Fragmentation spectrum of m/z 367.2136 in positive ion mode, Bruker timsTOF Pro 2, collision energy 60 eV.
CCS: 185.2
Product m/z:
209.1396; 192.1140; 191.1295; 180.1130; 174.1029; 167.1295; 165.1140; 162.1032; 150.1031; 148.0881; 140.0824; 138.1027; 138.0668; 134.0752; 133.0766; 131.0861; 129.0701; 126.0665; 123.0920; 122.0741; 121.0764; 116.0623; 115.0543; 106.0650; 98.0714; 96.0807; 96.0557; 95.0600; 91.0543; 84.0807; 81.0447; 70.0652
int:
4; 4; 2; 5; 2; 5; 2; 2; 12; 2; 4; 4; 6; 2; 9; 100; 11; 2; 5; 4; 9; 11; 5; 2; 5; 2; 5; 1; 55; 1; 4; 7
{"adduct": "[M+H]+", "formula": "C21H26N4O2", "diagnostic_ions": "91.0543 = benzyl/tropylium", "name": "N-{3-[1-(1,2,3,4-tetrahydronaphthalene-1-carbonyl)piperidin-3-yl]-1H-pyrazol-4-yl}acetamide", "smiles": "CC(=O)Nc1cn[nH]c1C1CCCN(C(=O)C2CCCc3ccccc32)C1"}
